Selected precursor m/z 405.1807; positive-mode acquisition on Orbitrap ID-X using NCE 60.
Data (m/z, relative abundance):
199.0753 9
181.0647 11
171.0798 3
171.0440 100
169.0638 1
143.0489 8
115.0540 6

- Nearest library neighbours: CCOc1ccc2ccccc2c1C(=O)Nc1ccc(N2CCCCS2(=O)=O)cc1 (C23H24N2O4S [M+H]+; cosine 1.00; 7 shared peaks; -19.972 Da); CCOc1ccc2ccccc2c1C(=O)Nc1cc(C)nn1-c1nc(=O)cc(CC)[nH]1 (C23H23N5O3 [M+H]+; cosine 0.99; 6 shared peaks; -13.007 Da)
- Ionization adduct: [M+H]+
- Neutral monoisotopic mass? 404.1736
- Composition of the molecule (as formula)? C24H24N2O4
- For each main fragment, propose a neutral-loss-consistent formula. 199.0753 C13H11O2+; 181.0647 C13H9O+; 171.0440 C11H7O2+; 143.0489 C10H7O+; 115.0540 C9H7+
- double_bond_equivalents: 14
- Elucidated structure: CCOc1ccc2ccccc2c1C(=O)Nc1ccc(N2CCCC2=O)c(OC)c1
